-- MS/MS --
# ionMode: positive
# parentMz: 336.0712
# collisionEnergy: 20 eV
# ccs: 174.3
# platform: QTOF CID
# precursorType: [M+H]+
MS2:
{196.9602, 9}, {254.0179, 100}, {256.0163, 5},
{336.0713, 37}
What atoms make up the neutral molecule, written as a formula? C15H18BrN3O. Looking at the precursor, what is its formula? C15H19BrN3O+. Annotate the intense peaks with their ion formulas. 254.0179 C11H13BrNO+; 196.9602 C8H6BrO+. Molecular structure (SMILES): c1(Br)ccc(C(=O)NCCCn2ccnc2C)cc1C.
